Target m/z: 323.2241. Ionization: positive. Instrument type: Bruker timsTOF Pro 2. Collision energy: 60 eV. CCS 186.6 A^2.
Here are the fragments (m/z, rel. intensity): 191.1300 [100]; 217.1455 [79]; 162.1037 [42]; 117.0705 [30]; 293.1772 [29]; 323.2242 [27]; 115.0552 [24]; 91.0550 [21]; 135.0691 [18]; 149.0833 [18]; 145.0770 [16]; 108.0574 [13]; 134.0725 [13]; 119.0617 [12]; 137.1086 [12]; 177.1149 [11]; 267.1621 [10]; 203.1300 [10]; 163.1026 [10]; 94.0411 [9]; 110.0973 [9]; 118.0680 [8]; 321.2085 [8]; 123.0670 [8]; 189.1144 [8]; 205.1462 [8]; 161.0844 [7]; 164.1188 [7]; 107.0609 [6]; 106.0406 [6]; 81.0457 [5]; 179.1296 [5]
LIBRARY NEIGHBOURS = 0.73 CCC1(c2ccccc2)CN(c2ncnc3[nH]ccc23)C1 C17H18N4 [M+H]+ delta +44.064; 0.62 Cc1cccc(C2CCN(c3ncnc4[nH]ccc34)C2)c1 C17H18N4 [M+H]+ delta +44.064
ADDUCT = [M+H]+
NEUTRAL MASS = 322.2157
FORMULA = C20H26N4
DIAGNOSTIC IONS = 91.0550 = benzyl/tropylium
SMILES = c1ccc(C2CCN(c3nccc(N4CCCCC4)n3)CC2)cc1
